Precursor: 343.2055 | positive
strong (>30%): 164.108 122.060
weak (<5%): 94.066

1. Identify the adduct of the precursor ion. [M+H]+
2. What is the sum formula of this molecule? C17H30N2O3S
3. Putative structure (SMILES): CCC(CC)(CNC(=O)c1cc(C)n(C(C)C)c1C)S(C)(=O)=O
4. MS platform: Bruker timsTOF Pro 2
5. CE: 20/40/60 eV combined
6. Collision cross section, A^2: 184.6
